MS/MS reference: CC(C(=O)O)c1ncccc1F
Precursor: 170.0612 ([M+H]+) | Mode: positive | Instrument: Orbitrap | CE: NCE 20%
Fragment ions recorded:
> 30 %: 124.0553 [C7H7FN+]
5–30 %: 142.0659 [C7H9FNO+]; 152.0502 [C8H7FNO+]; 170.0608 [C8H9FNO2+]
